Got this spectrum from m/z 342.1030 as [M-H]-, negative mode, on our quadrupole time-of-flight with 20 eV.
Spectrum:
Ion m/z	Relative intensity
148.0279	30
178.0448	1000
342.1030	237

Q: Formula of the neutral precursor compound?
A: C16H17N5O2S
Q: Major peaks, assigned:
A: 178.0448 C8H8N3S-
Q: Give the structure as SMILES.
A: COc1ccnc(CNC(=O)c2sc3nc(C)nc(N)c3c2C)c1
